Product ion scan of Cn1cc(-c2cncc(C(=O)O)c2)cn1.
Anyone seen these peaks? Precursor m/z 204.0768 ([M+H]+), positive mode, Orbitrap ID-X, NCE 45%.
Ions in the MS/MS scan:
mz,intensity,formula
42.034,10,
92.049,10,
104.049,19,
107.060,9,
110.060,12,
116.049,10,
117.057,38,
118.052,20,
119.060,24,
130.065,12,
131.060,14,
133.076,12,
144.056,9,C8H6N3+
158.071,46,C9H8N3+
160.087,58,C9H10N3+
162.042,8,
176.082,94,C9H10N3O+
204.077,100,C10H10N3O2+
